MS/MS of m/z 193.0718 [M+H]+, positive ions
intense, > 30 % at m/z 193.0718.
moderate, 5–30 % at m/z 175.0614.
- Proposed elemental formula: C8H8N4O2
- Assign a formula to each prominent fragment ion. 175.0614 C8H7N4O+
- Functional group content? carboxylic acid; imidazole; pyrazole
- Annotation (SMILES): c1(-n2cnc(C(=O)O)c2)ccn(C)n1
- Instrument: Orbitrap ID-X
- Energy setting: 20% (normalized)
